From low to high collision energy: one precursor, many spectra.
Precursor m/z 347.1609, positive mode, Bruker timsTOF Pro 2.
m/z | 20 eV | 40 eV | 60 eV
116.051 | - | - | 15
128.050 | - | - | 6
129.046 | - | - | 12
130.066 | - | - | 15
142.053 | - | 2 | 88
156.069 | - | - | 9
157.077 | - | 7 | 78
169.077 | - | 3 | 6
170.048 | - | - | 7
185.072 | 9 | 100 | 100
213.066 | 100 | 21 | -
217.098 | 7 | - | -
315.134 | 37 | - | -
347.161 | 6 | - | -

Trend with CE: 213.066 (C12H9N2O2+) dominant early, 185.072 (C11H9N2O+) dominant late.
- Precursor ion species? [M+H]+
- For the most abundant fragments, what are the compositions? 315.134 C17H19N2O4+; 213.066 C12H9N2O2+; 185.072 C11H9N2O+; 157.077 C10H9N2+; 142.053 C9H6N2+; 130.066 C9H8N+
- Neutral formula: C18H22N2O5
- 2D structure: COC(=O)c1c(NC(=O)COCC2CCCO2)c2ccccc2n1C
